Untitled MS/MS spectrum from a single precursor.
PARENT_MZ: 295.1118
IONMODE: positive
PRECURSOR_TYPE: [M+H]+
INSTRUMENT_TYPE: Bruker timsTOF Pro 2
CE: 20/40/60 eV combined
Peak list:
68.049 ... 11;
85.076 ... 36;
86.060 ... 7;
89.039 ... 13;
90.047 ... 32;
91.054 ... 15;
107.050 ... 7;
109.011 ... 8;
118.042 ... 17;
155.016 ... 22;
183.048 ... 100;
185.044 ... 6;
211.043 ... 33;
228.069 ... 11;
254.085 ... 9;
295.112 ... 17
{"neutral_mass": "294.1038", "precursor_ion": "C14H19N2O3S+", "fragments": "211.043 C10H11O3S+; 183.048 C9H11O2S+; 155.016 C7H7O2S+; 90.047 C7H6+; 85.076 C4H9N2+", "diagnostic_ions": "91.054 = benzyl/tropylium", "formula": "C14H18N2O3S", "rdbe": "7", "groups": "amide, sulfone, nitrile, benzene ring", "smiles": "CCS(=O)(=O)c1cccc(CC(=O)NC(C)CC#N)c1", "name": "N-(1-cyanopropan-2-yl)-2-[3-(ethanesulfonyl)phenyl]acetamide"}
